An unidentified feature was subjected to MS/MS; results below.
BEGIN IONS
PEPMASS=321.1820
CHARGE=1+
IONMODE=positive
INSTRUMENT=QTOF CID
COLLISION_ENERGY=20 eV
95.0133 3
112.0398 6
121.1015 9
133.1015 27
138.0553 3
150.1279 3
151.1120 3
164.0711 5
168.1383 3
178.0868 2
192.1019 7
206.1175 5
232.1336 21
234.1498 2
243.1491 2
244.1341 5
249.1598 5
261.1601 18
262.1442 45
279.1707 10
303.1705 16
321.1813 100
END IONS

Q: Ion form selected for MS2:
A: [M+H]+
Q: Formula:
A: C17H24N2O4
Q: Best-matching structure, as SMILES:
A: CC(=O)NC1CCOC(C2CCCCN2C(=O)c2ccco2)C1
